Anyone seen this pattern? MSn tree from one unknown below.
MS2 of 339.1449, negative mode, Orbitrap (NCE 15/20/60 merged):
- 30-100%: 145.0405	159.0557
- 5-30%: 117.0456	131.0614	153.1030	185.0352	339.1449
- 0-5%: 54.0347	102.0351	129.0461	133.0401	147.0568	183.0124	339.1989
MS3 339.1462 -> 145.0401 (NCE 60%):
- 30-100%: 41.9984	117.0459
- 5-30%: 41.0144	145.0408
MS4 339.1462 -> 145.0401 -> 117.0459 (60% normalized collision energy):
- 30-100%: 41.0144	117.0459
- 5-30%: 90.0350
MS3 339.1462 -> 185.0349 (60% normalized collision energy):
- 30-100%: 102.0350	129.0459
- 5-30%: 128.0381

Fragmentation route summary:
C18H19N4O3- -(C10H14N2O2)-> C8H5N2O- -(CO)-> C7H5N2-
C18H19N4O3- -(C8H14N2O)-> C10H5N2O2-
What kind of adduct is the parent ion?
[M-H]-
Chemical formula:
C18H20N4O3
Top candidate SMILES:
O=C(NC1CC1)C1CCCN1C(=O)Cn1c(=O)cnc2ccccc21
